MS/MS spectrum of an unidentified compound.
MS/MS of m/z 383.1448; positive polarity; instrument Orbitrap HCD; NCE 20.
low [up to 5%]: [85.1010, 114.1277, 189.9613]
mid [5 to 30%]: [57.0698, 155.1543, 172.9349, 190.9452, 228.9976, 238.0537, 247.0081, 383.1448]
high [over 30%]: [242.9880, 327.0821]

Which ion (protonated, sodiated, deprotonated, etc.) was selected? [M+H]+
Q: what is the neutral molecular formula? C17H27BrN4O
SMILES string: CCC(CC)CN(CCC#N)C(=O)c1nn(C(C)(C)C)cc1Br
Proposed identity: 4-bromo-1-tert-butyl-N-(2-cyanoethyl)-N-(2-ethylbutyl)-1H-pyrazole-3-carboxamide
